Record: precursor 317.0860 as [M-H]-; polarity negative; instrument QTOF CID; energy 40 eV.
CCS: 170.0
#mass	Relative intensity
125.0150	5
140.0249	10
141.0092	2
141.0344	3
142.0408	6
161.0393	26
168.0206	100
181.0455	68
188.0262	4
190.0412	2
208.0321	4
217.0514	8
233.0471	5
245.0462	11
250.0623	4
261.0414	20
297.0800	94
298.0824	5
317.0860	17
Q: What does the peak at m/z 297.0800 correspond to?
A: C15H10FN4O2-
Q: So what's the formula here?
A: C15H12F2N4O2
Q: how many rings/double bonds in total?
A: 11
Q: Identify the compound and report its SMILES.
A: COc1ncccc1C(=O)Nc1ccc2[nH]c(C(F)F)nc2c1
Q: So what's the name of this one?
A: N-[2-(difluoromethyl)-1H-1,3-benzodiazol-5-yl]-2-methoxypyridine-3-carboxamide
